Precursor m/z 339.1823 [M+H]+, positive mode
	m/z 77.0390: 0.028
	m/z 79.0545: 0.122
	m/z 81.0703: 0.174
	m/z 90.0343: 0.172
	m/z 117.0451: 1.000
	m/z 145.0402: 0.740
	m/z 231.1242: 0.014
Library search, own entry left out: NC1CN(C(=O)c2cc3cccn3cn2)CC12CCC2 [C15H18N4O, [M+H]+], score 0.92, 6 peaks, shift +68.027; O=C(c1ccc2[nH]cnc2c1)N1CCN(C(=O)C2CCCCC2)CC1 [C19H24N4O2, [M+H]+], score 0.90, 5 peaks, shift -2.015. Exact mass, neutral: 338.1743. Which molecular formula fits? C19H22N4O2. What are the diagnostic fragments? 77.0390 = phenyl. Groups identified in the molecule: amide, benzene ring, piperazine, imidazole. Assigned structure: O=C(c1ccc2[nH]cnc2c1)N1CCN(C(=O)C2CC=CCC2)CC1. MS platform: Bruker timsTOF Pro 2. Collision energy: 60 eV. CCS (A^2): 189.2.
